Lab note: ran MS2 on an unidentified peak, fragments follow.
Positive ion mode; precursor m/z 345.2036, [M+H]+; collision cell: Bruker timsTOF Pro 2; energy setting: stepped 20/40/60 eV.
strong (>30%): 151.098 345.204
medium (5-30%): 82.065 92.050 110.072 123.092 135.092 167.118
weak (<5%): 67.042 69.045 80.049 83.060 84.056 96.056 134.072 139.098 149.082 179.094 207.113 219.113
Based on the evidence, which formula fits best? C17H24N6O2. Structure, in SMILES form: N1(C)Cc2nnc(C)n2CC1C(=O)N(CCOC)Cc1ccccn1.
